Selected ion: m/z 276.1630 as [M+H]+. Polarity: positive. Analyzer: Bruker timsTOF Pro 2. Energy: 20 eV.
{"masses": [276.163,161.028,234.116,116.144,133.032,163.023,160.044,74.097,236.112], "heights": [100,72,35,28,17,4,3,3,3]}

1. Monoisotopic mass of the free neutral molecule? 275.1555
2. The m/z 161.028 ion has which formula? C6H9O3S+
3. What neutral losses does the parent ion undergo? C3H6 (propene) to 234.116
4. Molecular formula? C13H25NO3S
5. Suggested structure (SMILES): CC(C)CN(C(=O)C1CCS(=O)(=O)CC1)C(C)C
